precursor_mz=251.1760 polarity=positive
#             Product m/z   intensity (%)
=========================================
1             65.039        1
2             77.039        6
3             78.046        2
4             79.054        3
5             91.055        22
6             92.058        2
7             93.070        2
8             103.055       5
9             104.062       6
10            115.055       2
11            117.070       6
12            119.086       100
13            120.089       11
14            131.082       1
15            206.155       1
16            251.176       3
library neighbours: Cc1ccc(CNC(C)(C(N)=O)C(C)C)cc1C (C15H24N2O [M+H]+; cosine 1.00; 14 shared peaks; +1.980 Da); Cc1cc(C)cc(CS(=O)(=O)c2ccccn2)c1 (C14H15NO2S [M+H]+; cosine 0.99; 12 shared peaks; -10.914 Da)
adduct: [M+H]+
neutral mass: 250.1681
formula: C14H22N2O2
groups: amide; methoxy; tertiary amine; benzene ring
smiles: COCCN(CC(N)=O)Cc1cc(C)ccc1C
instrument: Bruker timsTOF Pro 2
collision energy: 20/40/60 eV combined
ccs: 156.9
